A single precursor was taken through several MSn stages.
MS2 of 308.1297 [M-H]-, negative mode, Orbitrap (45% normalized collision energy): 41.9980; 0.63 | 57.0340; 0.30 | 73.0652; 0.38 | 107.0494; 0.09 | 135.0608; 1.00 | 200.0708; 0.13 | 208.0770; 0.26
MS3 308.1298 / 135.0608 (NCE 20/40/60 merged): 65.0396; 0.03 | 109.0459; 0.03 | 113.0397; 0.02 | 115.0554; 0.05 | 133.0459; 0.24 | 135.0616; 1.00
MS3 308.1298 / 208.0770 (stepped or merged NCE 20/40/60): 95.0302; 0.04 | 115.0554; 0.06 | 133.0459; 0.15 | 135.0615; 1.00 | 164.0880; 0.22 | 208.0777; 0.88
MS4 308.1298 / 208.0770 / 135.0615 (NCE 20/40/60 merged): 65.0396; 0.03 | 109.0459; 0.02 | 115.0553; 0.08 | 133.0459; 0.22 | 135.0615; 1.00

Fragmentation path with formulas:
C16H19FNO4-, minus C7H11NO4 gives C9H8F-
Question: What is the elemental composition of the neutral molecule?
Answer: C16H20FNO4
Question: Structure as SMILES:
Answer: CC(C)(C)OC(=O)N1CC(C(=O)O)C(c2cccc(F)c2)C1
